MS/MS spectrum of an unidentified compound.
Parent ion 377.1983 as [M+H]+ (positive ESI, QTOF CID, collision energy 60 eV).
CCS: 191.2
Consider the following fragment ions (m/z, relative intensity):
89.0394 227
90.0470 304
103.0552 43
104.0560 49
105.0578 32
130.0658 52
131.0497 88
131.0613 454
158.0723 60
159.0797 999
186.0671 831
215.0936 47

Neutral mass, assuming [M+H]+: 377.1983 - 1.0073 = 376.1910 Da.
formula_candidates=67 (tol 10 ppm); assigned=C22H24N4O2; error=+2.9 ppm; rdbe=13
Can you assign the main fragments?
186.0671 C10H8N3O+, loss of C12H17NO
159.0797 C11H11O+, loss of C11H14N4O
131.0497 C9H7O+, loss of C13H18N4O
90.0470 C7H6+, loss of C15H19N4O2
89.0394 C7H5+, loss of C15H20N4O2
Structural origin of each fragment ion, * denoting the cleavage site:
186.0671 *C(=O)Cc1ccc(-n2cnnc2)cc1
131.0497 *OC(*)CCc1ccccc1
90.0470 *Cc1ccccc1
89.0394 *Cc1ccccc1
Note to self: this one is O=C(Cc1ccc(-n2cnnc2)cc1)N1CCOC(CCc2ccccc2)C1, C22H24N4O2.
Stereoisomers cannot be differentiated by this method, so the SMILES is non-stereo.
